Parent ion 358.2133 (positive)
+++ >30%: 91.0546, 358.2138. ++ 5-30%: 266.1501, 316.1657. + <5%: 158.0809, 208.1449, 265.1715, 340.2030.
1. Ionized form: [M+H]+
2. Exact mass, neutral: 357.2052
3. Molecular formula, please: C20H27N3O3
4. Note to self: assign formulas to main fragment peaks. 340.2030 C20H26N3O2+; 316.1657 C17H22N3O3+; 266.1501 C13H20N3O3+; 158.0809 C7H12NO3+; 91.0546 C7H7+
5. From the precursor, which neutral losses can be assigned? H2O (water) to 340.2030; C3H6 (propene) to 316.1657; C7H8 (toluene) to 266.1501
6. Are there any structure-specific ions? 91.0546 = benzyl/tropylium
7. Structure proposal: CC(C)n1cc(C2CN(C(=O)COCc3ccccc3)CC2CO)cn1
8. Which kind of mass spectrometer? Bruker timsTOF Pro 2
9. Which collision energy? 20 eV
10. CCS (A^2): 192.2
